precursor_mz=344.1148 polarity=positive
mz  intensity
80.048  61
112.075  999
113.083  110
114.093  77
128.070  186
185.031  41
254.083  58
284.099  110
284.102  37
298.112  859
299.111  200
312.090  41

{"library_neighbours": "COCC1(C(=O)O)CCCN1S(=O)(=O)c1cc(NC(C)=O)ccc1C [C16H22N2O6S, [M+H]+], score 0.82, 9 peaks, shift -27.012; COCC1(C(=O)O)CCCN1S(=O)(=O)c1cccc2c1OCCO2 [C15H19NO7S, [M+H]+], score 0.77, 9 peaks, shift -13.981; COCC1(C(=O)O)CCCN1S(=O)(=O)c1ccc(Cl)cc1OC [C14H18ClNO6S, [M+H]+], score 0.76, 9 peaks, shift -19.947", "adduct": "[M+H]+", "formula": "C15H21NO6S", "fragments": "298.112 C14H20NO4S+; 128.070 C6H10NO2+; 112.075 C6H10NO+", "smiles": "COCc1cccc(S(=O)(=O)N2CCCC2(COC)C(=O)O)c1", "instrument": "Bruker timsTOF Pro 2", "collision_energy": "20 eV", "ccs": "169.7"}
